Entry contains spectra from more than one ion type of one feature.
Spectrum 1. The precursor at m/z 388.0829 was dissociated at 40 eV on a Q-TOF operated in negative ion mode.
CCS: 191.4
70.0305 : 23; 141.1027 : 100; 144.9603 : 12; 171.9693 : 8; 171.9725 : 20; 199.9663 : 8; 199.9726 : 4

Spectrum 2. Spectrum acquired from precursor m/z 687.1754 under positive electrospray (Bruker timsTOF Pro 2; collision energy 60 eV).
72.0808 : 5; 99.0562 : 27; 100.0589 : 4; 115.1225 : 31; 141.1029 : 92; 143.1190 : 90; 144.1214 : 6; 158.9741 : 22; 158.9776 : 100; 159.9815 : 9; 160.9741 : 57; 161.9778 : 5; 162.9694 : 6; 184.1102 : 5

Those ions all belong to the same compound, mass 343.0847 from 388.0829 as [M+HCOO]-; 343.0841 from 687.1754 as [2M+H]+.
What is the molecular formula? C15H19Cl2N3O2
Assign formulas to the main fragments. from the [2M+H]+ precursor, 158.9776 C7H5Cl2+; 143.1190 C7H15N2O+; 141.1029 C7H13N2O+; 115.1225 C6H15N2+; 99.0562 C4H7N2O+
Top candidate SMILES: N1(C(=O)NCc2ccc(Cl)c(Cl)c2)CCN(C(C)C)C(=O)C1
